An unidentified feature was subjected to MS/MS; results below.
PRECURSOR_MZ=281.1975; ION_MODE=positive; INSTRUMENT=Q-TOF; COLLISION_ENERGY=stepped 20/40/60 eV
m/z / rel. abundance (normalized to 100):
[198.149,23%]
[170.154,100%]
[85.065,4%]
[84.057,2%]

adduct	[M+H]+
formula	C14H24N4O2
groups	amide; pyrazole
smiles	CC(C)CC(NC(=O)C(C)(C)C)C(=O)Nc1cn[nH]c1
